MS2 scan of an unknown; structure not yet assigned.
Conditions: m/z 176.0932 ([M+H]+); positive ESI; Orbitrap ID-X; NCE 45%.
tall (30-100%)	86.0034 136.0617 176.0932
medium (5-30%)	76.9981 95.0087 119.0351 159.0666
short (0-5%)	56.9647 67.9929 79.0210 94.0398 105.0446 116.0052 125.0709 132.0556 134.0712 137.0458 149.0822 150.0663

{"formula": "C8H9N5", "name": "(Z)-9-Propenyladenine", "smiles": "CC=Cn1cnc2c(N)ncnc21"}
